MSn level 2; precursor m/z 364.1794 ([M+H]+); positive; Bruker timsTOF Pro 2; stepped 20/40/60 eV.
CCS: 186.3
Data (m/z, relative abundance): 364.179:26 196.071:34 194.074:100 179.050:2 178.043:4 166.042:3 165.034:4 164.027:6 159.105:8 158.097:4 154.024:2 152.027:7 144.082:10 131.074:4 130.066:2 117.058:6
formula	C19H26ClN3O2
smiles	CC(=O)NC1CCCN(C(=O)CN2CC(C)(C)c3c(Cl)cccc32)C1
